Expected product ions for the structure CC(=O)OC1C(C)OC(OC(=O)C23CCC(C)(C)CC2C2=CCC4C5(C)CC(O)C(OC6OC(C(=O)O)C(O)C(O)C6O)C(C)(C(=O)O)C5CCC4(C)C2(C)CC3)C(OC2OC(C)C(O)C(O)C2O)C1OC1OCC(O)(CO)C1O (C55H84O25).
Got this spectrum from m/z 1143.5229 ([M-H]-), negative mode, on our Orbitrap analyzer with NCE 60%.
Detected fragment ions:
71.0135 <51>[C3H3O2-] 72.9927 <99>[C2HO3-] 85.0292 <85>[C4H5O2-] 113.0241 <100>[C5H5O3-]
